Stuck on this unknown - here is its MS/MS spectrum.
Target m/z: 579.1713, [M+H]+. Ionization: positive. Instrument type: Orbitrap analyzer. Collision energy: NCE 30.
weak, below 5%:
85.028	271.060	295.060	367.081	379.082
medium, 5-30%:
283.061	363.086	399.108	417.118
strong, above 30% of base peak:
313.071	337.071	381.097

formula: C27H30O14
smiles: CC1OC(Oc2cc(O)c3c(=O)cc(-c4ccc(O)cc4)oc3c2C2OC(CO)C(O)C(O)C2O)C(O)C(O)C1O
